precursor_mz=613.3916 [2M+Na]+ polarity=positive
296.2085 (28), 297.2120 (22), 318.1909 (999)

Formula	C14H25N5O2
Instrument	Bruker timsTOF Pro 2
Collision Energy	20 eV
Ccs	252.4
